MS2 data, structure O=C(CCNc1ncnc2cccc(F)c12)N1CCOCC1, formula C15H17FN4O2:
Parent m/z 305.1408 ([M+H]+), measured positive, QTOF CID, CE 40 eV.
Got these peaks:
70.029 : 7; 88.076 : 3; 114.055 : 19; 114.092 : 2; 142.087 : 30; 149.051 : 3; 164.062 : 7; 176.062 : 100; 218.072 : 2; 305.140 : 2
CCS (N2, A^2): 170.8
